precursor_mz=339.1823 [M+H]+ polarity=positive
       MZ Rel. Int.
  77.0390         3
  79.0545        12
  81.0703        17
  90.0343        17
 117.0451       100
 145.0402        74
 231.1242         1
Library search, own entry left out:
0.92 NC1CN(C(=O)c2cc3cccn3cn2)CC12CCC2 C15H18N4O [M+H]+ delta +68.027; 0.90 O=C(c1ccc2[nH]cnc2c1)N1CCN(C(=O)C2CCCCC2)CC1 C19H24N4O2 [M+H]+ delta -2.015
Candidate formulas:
C19H22N4O2 (+2.2 ppm), C11H27ClN8S (-5.2 ppm), C16H28F2O3S (+6.8 ppm); 38 CHNOPSFCl formulas within 10 ppm
What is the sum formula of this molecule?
C19H22N4O2
Hallmark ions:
77.0390 = phenyl
Annotation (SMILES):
O=C(c1ccc2[nH]cnc2c1)N1CCN(C(=O)C2CC=CCC2)CC1
Instrument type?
Bruker timsTOF Pro 2
Which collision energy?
60 eV
CCS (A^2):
189.2
